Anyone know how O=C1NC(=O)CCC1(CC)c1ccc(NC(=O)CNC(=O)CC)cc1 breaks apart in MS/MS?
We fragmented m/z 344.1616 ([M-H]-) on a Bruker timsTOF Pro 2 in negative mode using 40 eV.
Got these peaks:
strong (>30%): 202.0750 229.0626 288.1363
medium (5-30%): 231.1152 112.0414
weak (<5%): 187.0509 259.0975 158.0246 186.0572
